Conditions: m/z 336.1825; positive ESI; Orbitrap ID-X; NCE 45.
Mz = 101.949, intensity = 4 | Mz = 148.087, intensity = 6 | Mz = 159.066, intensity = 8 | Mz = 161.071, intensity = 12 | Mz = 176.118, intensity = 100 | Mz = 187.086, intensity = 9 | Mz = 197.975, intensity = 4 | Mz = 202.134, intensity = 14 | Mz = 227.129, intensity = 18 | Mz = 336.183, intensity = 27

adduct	[M+H]+
candidate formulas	C19H21N5O (+1.8 ppm), C15H26FNO6 (+2.4 ppm), C8H24ClF2N9O (-2.4 ppm), C17H26N3O2P (-3.1 ppm), C11H25F4N5S (-4.3 ppm); 15 CHNOPSFCl formulas within 5 ppm
formula	C19H21N5O
rdbe	12
smiles	c1ccc2oc(N3CCN(c4ncnc5c4CCCC5)CC3)nc2c1
